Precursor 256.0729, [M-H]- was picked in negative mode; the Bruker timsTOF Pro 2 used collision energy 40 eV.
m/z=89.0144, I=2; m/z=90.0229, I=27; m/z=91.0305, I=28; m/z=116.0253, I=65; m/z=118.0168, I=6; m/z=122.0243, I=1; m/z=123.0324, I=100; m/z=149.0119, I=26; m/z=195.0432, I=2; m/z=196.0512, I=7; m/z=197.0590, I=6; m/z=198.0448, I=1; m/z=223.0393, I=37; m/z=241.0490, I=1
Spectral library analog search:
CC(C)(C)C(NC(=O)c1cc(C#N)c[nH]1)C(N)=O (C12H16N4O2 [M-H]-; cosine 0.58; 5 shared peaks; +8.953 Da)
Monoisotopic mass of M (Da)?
257.0800
Neutral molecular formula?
C13H11N3O3
Can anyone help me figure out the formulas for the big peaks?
223.0393 C12H5N3O2-; 123.0324 C6H5NO2-; 116.0253 C6H2N3-; 91.0305 C5H3N2-; 90.0229 C5H2N2-
Detected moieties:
amide, phenol, methoxy, nitrile, benzene ring
Q: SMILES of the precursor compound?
COc1ccc(O)c(NC(=O)c2cc(C#N)c[nH]2)c1
